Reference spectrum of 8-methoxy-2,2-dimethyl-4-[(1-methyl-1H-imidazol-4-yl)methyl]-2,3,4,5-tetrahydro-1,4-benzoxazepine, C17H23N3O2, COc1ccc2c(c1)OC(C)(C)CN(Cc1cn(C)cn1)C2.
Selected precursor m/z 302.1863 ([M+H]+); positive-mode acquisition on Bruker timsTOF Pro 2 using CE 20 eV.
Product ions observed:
(302.187 100) C17H24N3O2+;(231.114 31) C13H15N2O2+;(219.114 14);(206.118 4) C12H16NO2+;(191.107 3) C12H15O2+;
(166.135 85) C9H16N3+;(164.119 10) C9H14N3+;(95.061 68) C5H7N2+
Ion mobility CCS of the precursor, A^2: 171.5
